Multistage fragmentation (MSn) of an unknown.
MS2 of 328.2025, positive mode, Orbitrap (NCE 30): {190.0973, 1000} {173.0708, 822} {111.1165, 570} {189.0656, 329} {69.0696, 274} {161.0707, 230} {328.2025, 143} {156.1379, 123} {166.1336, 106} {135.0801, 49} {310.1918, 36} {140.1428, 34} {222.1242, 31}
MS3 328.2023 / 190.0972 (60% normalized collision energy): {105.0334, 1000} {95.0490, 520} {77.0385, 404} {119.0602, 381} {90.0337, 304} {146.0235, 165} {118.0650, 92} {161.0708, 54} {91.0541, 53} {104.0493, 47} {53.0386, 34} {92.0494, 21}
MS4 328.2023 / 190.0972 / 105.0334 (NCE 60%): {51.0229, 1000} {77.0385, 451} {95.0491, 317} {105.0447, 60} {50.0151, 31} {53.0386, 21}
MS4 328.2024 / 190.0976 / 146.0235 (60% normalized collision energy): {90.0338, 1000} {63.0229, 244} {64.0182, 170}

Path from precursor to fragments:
C19H26N3O2+, minus C9H14O gives C10H12N3O+
1. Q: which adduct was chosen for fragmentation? [M+H]+
2. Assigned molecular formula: C19H25N3O2
3. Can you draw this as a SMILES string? c1cccc(-c2nnc(CCNC(=O)C3CCC(C)(C)CC3)o2)c1
